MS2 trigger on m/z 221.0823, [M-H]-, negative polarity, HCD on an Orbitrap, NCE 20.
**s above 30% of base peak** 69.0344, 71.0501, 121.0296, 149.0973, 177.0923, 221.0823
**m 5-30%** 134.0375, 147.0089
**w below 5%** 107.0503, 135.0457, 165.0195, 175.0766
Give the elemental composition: C12H14O4. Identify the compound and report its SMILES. CCCCOC(=O)c1ccccc1C(=O)O. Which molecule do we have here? Monobutyl phthalate.
